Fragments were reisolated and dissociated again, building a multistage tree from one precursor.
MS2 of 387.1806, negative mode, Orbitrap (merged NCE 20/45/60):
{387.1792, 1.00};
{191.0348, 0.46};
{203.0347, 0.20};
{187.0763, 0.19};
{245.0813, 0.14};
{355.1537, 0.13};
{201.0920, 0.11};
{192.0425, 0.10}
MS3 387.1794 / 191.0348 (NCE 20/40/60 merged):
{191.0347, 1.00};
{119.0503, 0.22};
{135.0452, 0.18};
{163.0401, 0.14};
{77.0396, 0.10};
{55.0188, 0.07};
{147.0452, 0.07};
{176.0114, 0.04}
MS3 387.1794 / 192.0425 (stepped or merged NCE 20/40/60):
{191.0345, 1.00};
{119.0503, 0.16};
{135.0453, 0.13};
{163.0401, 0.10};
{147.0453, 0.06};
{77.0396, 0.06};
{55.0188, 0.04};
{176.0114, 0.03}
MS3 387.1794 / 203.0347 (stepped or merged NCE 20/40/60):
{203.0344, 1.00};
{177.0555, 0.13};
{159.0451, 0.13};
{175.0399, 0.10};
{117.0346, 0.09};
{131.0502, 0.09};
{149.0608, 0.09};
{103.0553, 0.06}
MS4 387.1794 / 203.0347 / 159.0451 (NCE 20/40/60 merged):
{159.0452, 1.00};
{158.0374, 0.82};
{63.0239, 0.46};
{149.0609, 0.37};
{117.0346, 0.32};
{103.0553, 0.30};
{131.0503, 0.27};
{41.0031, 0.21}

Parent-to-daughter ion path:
C22H27O6-, minus C12H20O2 gives C10H7O4-
C22H27O6-, minus C12H19O2 gives C10H8O4-
Question: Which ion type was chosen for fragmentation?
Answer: [M-H]-
Question: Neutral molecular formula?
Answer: C22H28O6
Question: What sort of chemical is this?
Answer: Prenol lipids / Terpene lactones
Question: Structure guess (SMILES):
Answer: COc1c(C)c2c(c(O)c1CC=C(C)CCC=C(C)CCC(=O)O)C(=O)OC2
Question: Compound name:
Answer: Mycophenolic acid IV
